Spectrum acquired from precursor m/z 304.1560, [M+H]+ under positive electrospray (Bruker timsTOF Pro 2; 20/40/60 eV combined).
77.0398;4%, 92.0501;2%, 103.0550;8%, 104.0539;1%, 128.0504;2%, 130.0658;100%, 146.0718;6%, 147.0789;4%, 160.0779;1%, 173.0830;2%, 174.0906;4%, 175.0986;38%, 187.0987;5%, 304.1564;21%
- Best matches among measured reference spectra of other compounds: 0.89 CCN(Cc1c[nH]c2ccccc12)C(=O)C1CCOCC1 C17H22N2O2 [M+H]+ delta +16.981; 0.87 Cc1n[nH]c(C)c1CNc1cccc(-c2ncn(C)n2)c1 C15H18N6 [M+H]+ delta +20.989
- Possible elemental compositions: C18H17N5 (+1.1 ppm), C10H18F5N5 (+1.6 ppm), C12H22ClN5O2 (+8.3 ppm); 22 CHNOPSFCl formulas within 10 ppm
- Identify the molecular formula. C18H17N5
- Please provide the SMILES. Cn1cnnc1-c1cccc(NCc2cccc3cc[nH]c23)c1
